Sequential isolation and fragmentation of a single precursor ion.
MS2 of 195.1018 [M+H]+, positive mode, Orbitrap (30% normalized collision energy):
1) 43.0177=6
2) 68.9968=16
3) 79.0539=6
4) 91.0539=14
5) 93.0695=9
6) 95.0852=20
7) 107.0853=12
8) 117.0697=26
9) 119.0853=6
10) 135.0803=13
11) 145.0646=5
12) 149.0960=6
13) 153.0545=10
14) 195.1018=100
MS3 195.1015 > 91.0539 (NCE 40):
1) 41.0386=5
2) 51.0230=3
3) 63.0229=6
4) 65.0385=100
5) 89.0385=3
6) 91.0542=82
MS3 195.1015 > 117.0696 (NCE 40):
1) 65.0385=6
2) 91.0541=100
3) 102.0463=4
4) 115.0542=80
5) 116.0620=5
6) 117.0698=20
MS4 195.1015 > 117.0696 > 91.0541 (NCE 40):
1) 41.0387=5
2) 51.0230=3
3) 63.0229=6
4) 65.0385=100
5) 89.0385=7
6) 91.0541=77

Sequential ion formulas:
C11H15O3+ -(C4H8O3)-> C7H7+
C11H15O3+ -(C2H6O3)-> C9H9+ -(C2H2)-> C7H7+
Question: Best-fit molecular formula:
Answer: C11H14O3
Question: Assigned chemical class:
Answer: Pyrans / Pyranones and derivatives
Question: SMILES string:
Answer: CCC=Cc1c(OC)cc(=O)oc1C
Question: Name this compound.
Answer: 5-[(E)-but-1-enyl]-4-methoxy-6-methylpyran-2-one
